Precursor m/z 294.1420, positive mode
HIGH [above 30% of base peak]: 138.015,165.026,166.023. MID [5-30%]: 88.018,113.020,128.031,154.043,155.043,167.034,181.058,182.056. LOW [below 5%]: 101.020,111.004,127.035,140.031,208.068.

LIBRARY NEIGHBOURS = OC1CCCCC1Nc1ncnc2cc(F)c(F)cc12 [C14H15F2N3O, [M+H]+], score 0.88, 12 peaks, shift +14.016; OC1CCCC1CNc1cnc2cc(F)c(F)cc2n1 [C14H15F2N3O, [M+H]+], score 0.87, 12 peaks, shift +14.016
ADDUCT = [M+H]+
NEUTRAL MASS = 293.1340
FORMULA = C15H17F2N3O
FRAGMENTS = 208.068 C10H8F2N3+; 165.026 C8H3F2N2+
SMILES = OCCN(c1cnc2cc(F)c(F)cc2n1)C1CCCC1
NAME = 2-[cyclopentyl(6,7-difluoroquinoxalin-2-yl)amino]ethan-1-ol
INSTRUMENT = Bruker timsTOF Pro 2
COLLISION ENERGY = 60 eV
CCS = 164.6
